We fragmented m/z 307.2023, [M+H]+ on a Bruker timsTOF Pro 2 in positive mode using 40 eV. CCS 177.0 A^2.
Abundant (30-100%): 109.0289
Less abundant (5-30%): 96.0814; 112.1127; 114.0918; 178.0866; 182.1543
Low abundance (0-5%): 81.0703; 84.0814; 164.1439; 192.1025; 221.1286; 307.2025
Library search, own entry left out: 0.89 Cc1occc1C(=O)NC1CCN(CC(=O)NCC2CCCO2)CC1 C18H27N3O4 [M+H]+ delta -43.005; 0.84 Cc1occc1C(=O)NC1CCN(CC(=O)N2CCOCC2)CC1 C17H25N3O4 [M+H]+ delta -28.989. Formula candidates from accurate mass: C14H27FN2O4 (-1.5 ppm), C17H26N2O3 (+2.2 ppm), C16H31ClO3 (-3.8 ppm), C10H23FN8O2 (+7.3 ppm); 14 CHNOPSFCl formulas within 10 ppm. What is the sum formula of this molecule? C17H26N2O3. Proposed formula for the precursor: C17H27N2O3+. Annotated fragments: 182.1543 C11H20NO+; 178.0866 C10H12NO2+; 114.0918 C6H12NO+; 112.1127 C7H14N+; 109.0289 C6H5O2+. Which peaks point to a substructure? 84.0814 = tetrahydropyridinium (piperidine type). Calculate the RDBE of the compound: 6. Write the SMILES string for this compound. Cc1occc1C(=O)NC1CCN(CCC2(O)CCC2)CC1.
